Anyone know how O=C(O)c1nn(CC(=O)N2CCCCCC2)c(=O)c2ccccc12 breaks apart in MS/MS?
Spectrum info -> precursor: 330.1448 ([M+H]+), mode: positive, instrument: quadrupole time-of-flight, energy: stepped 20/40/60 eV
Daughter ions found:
strong (>30%): 100.1125 [C6H14N+] 130.0292 [C8H4NO+] 175.0504 [C9H7N2O2+] 203.0453 [C10H7N2O3+] 231.0403 [C11H7N2O4+]
medium (5-30%): 102.0344 148.0399 330.1455 [C17H20N3O4+]
Collision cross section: 174.9
